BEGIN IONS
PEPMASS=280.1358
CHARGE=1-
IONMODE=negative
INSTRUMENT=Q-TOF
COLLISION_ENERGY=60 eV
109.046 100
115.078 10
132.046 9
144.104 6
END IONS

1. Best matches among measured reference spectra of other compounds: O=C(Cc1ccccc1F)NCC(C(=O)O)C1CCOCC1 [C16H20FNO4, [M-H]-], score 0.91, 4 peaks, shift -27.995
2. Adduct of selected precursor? [M-H]-
3. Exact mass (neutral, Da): 281.1427
4. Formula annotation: C15H20FNO3
5. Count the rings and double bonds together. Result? 6
6. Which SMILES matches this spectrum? CCC(CC)(CNC(=O)Cc1ccccc1F)C(=O)O
7. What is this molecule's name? 2-ethyl-2-{[2-(2-fluorophenyl)acetamido]methyl}butanoic acid
